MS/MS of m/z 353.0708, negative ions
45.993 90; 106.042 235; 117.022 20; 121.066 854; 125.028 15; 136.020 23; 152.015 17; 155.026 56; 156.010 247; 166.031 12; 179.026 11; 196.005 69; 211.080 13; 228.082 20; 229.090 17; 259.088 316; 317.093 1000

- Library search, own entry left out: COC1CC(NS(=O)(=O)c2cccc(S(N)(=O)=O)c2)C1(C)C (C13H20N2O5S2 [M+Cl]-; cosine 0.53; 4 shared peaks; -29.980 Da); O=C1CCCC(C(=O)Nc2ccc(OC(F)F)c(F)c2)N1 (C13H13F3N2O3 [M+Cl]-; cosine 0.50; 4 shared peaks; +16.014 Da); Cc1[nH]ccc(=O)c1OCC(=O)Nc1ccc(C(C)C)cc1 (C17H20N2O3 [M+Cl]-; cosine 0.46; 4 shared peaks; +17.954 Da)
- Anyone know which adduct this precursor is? [M+Cl]-
- Which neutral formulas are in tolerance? C12H20ClN4O2P (+0.5 ppm), C16H15FN2O4 (-0.6 ppm), C13H19ClF4O2 (+1.3 ppm), C9H12F6N6 (-4.3 ppm); 35 CHNOPSFCl formulas within 5 ppm
- Formula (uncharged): C16H15FN2O4
- Fragment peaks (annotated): 317.093 C16H14FN2O4-; 259.088 C14H12FN2O2-; 196.005 C8H3FNO4-; 121.066 C8H9O-; 45.993 NO2-
- Deduced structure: CCc1ccc(OCC(=O)Nc2ccc(F)c([N+](=O)[O-])c2)cc1
- Instrument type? Orbitrap ID-X, MSn scans merged into one pseudo-MS2
- Which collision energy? merged NCE 15/20/40/60
